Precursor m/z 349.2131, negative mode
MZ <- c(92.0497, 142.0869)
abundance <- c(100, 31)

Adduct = [M+HCOO]-
Candidate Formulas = C18H28N2O2 (-0.6 ppm), C11H28N8S (-2.8 ppm), C15H29FN2O3 (-4.4 ppm), C17H33ClO2 (-6.6 ppm); 9 CHNOPSFCl formulas within 10 ppm
Formula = C18H28N2O2
Fragments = 142.0869 C7H12NO2-; 92.0497 C6H6N-
Rdbe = 6
Smiles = CC(C)C(CNC(=O)C1CCOCC1C)Nc1ccccc1
Name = 3-methyl-N-[3-methyl-2-(phenylamino)butyl]oxane-4-carboxamide
Instrument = Bruker timsTOF Pro 2
Collision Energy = 60 eV
Ccs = 186.6
